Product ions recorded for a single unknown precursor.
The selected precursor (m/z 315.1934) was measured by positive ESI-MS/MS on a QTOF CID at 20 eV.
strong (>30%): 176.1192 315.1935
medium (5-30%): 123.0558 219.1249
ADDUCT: [M+H]+
FORMULA: C16H22N6O
SMILES: Cc1nn(C)cc1C(=O)N1CCCC1c1ccc(N(C)C)nn1
